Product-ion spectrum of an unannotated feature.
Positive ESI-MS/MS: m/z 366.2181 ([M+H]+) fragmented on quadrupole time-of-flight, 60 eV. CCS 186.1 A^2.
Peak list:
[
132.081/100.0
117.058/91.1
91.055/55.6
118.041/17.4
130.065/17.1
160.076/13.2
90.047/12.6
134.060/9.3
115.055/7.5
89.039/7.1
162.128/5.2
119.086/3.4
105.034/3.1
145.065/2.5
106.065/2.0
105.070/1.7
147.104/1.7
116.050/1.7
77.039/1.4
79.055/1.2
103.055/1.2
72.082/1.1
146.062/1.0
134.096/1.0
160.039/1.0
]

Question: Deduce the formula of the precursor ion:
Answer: C22H28N3O2+
Question: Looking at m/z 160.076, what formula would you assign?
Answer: C10H10NO+
Question: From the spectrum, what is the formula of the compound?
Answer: C22H27N3O2
Question: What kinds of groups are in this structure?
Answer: amide, benzene ring, pyridine
Question: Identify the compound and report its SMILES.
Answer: CCN(CC)C(=O)c1ccc(CNC(=O)C2CCCc3cccnc32)cc1
